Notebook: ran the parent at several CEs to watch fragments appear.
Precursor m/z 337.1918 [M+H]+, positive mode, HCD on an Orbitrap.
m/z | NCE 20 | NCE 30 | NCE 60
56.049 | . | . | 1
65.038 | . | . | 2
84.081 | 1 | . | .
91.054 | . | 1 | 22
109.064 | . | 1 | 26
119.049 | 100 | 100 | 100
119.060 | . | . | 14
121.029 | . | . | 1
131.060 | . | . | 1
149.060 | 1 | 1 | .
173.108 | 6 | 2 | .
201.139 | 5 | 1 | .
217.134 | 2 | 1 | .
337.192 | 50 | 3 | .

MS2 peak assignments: 119.049 C8H7O+, 91.054 C7H7+
Formula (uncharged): C21H24N2O2
Give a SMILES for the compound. Cc1cccc(C(=O)N2CCCN(C(=O)c3cccc(C)c3)CC2)c1
